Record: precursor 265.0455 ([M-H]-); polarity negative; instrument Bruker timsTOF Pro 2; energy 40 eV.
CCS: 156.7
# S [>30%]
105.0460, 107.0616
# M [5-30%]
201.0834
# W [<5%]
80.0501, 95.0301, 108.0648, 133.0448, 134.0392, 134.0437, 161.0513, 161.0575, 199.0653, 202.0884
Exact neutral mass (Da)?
266.0525
Determine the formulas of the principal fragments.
107.0616 C6H7N2-; 105.0460 C6H5N2-
Fragment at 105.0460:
C6H5N2-
Formula:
C12H11FN2O2S
How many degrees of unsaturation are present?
8
Proposed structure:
Cc1ccc(NS(=O)(=O)c2ccc(F)cc2)cn1
